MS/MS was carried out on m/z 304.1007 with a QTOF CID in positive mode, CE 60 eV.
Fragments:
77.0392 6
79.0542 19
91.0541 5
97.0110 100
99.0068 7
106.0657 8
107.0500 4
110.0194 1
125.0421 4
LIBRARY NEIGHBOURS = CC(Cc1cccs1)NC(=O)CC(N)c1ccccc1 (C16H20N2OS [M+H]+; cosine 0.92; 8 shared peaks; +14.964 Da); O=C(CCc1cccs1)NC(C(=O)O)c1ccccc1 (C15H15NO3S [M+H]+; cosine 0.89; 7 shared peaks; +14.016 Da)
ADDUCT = [M+H]+
FORMULA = C16H17NO3S
PRECURSOR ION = C16H18NO3S+
FRAGMENTS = 106.0657 C7H8N+; 97.0110 C5H5S+; 91.0541 C7H7+; 79.0542 C6H7+; 77.0392 C6H5+
SMILES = CC(Cc1cccs1)C(=O)NC(C(=O)O)c1ccccc1
